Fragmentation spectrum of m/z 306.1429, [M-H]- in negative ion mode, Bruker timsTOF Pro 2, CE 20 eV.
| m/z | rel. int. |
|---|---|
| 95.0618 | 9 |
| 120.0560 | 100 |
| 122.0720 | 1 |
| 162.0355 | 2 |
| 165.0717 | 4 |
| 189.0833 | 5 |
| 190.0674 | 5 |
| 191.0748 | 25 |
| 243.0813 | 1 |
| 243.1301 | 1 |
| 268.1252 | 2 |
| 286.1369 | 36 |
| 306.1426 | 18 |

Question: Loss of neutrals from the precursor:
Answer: FH (hydrogen fluoride) to 286.1369
Question: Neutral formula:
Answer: C16H19F2N3O
Question: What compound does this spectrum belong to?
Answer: N-[1-(2,4-difluorophenyl)butyl]-2-(5-methyl-1H-pyrazol-3-yl)acetamide
Question: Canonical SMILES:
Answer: CCCC(NC(=O)Cc1cc(C)[nH]n1)c1ccc(F)cc1F
